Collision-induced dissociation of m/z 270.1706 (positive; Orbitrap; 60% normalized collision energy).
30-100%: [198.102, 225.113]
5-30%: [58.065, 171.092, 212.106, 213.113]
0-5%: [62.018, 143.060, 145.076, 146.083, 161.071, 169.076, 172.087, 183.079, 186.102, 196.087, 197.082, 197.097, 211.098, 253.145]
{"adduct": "[M+H]+", "formula": "C15H19N5", "fragments": "225.113 C13H13N4+; 213.113 C12H13N4+; 212.106 C12H12N4+; 211.098 C12H11N4+; 198.102 C12H12N3+; 58.065 C3H8N+", "smiles": "Cc1ccc2nc(NCCCN)c3ncc(C)n3c2c1"}
